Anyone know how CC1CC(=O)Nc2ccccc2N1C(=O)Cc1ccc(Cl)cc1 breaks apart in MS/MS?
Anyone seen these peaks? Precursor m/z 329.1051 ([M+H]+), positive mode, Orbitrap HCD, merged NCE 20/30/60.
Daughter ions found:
69.0334,"17" = C4H5O+
119.0604,"40" = C7H7N2+
131.0604,"10" = C8H7N2+
133.0761,"15" = C8H9N2+
146.0839,"16" = C9H10N2+
147.0917,"18" = C9H11N2+
175.0867,"17" = C10H11N2O+
243.0685,"36" = C14H12ClN2+
269.0842,"12" = C16H14ClN2+
287.0947,"100" = C16H16ClN2O+
311.0947,"23" = C18H16ClN2O+
329.1048,"42" = C18H18ClN2O2+
